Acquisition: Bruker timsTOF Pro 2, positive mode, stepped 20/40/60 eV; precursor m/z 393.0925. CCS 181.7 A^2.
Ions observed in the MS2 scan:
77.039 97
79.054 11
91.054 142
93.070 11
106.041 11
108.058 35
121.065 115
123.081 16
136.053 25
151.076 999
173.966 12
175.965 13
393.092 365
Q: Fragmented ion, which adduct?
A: [M+H]+
Q: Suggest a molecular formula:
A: C17H21BrN4O2
Q: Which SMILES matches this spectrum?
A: COc1cc(CN2CCC(Nc3ncc(Br)cn3)C2)cc(OC)c1
Q: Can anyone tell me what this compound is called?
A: 5-bromo-N-{1-[(3,5-dimethoxyphenyl)methyl]pyrrolidin-3-yl}pyrimidin-2-amine
